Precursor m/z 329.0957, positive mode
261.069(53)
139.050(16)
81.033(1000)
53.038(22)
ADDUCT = [M+H]+
NEUTRAL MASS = 328.0882
CANDIDATE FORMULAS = C17H16N2O3S (+0.8 ppm), C10H22ClN4O2PS (-1.6 ppm), C16H21ClO3S (-4.8 ppm); 39 CHNOPSFCl formulas within 5 ppm
FORMULA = C17H16N2O3S
PRECURSOR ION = C17H17N2O3S+
SMILES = COc1cccc2sc(N(Cc3ccco3)C(=O)C3CC3)nc12
INSTRUMENT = Orbitrap ID-X
COLLISION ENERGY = NCE 30%
